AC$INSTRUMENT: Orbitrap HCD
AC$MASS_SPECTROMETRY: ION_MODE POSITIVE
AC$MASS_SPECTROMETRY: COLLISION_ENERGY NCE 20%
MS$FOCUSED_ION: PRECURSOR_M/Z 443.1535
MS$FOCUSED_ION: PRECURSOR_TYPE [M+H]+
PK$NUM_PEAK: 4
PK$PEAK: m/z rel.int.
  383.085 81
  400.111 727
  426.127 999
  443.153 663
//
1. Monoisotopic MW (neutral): 442.1463
2. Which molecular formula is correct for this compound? C25H22N4O2S
3. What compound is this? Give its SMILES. c1cccc2c(C(=O)Nc3sc4c(c3C(N)=O)CCN(C)C4)cc(-c3ccccc3)nc12
